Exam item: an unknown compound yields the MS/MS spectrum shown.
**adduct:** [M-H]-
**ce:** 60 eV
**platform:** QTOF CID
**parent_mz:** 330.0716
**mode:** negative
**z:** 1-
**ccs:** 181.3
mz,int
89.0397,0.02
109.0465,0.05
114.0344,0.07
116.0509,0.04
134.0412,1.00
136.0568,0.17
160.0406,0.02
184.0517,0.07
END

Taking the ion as [M-H]-, the neutral mass is 330.0716 + 1.0073 = 331.0789 Da.
10 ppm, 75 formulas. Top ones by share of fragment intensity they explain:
C16H14FN3O2S -0.6 ppm, 100%
C9H14FN9S2 -2.7 ppm, 100%
C13H12F3N3O4 +2.7 ppm, 100%
NOTE: C16H14FN3O2S and C9H14FN9S2 tie on coverage -> reporting C16H14FN3O2S (-0.6 ppm, RDBE 11)
So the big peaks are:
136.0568 C8H7FN-, loss of C8H6N2O2S
134.0412 C8H5FN-, loss of C8H8N2O2S
116.0509 C8H6N-, loss of C8H7FN2O2S
109.0465 C7H6F-, loss of C9H7N3O2S
Here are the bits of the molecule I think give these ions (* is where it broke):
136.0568 *N1CCc2cccc(F)c21
134.0412 *N1CCc2cccc(F)c21
116.0509 *c1cccc2c1N(*)CC2
109.0465 *Cc1cccc(F)c1*
Note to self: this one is O=C(Nc1nc(C2CC2)cs1)C(=O)N1CCc2cccc(F)c21, C16H14FN3O2S.
